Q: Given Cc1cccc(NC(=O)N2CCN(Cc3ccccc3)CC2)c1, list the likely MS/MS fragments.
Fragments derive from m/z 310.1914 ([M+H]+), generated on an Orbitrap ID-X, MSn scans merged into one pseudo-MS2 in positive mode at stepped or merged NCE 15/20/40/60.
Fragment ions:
51.023 (25), 56.049 (38), 63.023 (26), 65.039 (220), 85.076 (79), 91.054 (999), 177.139 (704)
